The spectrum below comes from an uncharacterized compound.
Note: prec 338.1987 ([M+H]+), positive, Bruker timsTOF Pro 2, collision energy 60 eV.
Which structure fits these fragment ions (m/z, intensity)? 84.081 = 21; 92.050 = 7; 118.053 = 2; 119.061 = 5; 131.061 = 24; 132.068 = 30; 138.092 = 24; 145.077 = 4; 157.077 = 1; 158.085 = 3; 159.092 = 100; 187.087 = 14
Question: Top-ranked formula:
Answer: C19H23N5O
Question: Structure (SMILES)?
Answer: O=C(CCCc1nc2ccccc2[nH]1)N1CCCC1Cn1cccn1
